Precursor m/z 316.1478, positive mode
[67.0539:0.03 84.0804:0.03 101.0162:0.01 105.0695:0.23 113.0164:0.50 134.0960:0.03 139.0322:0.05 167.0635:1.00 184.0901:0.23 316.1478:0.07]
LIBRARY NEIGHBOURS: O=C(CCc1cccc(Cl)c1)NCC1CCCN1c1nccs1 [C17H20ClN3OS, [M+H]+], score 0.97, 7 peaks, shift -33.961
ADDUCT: [M+H]+
FORMULA: C17H21N3OS
SMILES: Cc1cccc(CC(=O)NCC2CCCN2c2nccs2)c1
INSTRUMENT: Orbitrap ID-X
COLLISION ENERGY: NCE 45%
